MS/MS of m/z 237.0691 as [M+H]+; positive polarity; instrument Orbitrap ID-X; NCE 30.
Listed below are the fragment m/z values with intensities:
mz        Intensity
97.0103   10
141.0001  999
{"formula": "C11H12N2O2S", "smiles": "Cc1cc(C)n(Cc2csc(C(=O)O)c2)n1"}
